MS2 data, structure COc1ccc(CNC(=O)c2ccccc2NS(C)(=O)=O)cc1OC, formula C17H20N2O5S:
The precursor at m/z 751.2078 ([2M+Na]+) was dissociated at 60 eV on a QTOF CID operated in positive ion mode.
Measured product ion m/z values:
151.075 14
188.068 9
190.084 17
293.093 9
387.099 100
CCS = 246.4
